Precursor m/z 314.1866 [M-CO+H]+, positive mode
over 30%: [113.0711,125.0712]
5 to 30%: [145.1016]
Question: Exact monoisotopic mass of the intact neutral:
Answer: 341.1739
Question: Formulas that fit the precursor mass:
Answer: C19H23N3O3 (+0.9 ppm), C17H25F2N3S (+1.5 ppm), C16H27N3O3S (-9.0 ppm); 42 CHNOPSFCl formulas within 10 ppm
Question: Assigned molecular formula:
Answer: C19H23N3O3
Question: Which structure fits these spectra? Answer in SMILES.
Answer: COCCn1nc(C(=O)NC2CCCCc3ccccc32)ccc1=O
Question: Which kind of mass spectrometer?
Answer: Bruker timsTOF Pro 2
Question: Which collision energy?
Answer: 20 eV
Question: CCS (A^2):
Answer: 178.0
